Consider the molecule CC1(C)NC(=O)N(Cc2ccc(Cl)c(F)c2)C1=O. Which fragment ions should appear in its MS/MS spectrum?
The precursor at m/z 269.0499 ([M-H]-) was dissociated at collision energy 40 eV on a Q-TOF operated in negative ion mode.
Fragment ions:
m/z;Intensität;Zuordnung
111.020;100;C4H3N2O2-
226.042;15;C11H10ClFNO-
254.024;12;C11H8ClFN2O2-
224.030;9;
